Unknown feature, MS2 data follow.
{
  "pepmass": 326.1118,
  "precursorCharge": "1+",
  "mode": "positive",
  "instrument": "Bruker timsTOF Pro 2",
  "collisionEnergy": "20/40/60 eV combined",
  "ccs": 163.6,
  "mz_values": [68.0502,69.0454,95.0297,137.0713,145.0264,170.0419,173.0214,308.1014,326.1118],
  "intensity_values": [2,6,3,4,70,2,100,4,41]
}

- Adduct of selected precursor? [M+H]+
- Which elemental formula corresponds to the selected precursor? C15H15F3N3O2+
- Suggest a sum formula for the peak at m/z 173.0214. C8H4F3O+
- Neutral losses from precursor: H2O (water) to 308.1014
- Formula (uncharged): C15H14F3N3O2
- Write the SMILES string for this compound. C(=O)(NC1CC(O)C1n1cccn1)c1ccccc1C(F)(F)F
- Name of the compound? N-[(1S,2R,3R)-3-hydroxy-2-(1H-pyrazol-1-yl)cyclobutyl]-2-(trifluoromethyl)benzamide
